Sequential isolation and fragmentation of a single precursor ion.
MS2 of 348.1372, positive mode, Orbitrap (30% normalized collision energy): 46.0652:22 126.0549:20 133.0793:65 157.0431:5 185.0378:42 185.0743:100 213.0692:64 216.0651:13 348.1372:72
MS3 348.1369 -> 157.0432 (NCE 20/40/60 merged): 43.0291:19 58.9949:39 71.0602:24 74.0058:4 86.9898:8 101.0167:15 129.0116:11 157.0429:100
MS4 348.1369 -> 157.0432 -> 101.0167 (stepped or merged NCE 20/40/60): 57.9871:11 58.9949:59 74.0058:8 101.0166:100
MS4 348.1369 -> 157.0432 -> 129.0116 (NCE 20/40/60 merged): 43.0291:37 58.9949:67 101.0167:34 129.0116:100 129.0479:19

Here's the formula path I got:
C17H22N3O3S+ -(C11H13NO2)-> C6H9N2OS+ -(C3H4O)-> C3H5N2S+
C17H22N3O3S+ -(C11H13NO2)-> C6H9N2OS+ -(C2H4)-> C4H5N2OS+
Ion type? [M+H]+. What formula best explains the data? C17H21N3O3S. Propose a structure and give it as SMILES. CCN=C1SC(CC(=O)Nc2ccc(C(C)=O)cc2)C(=O)N1CC.
